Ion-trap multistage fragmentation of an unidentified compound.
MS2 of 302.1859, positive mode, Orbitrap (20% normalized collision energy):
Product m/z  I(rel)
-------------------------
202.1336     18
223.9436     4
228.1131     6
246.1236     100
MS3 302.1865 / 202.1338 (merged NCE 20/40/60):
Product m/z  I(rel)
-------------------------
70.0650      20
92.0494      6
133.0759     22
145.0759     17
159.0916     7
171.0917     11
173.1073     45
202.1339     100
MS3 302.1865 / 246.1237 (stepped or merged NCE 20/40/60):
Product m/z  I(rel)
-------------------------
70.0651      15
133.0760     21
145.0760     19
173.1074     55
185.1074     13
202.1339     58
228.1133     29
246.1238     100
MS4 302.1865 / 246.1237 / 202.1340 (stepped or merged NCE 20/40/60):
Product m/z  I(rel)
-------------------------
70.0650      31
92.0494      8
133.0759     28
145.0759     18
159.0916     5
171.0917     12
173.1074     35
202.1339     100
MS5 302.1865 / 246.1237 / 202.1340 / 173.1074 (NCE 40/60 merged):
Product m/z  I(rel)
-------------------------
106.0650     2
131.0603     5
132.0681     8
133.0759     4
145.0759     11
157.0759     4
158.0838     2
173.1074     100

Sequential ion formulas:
C17H24N3O2+, minus C5H8O2 gives C12H16N3+
C17H24N3O2+, minus C4H8 gives C13H16N3O2+, minus CO2 gives C12H16N3+, minus CH3N gives C11H13N2+
{"adduct": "[M+H]+", "formula": "C17H23N3O2", "smiles": "CC(C)(C)OC(=O)N1CCC(c2nc3ccccc3n2C)C1"}
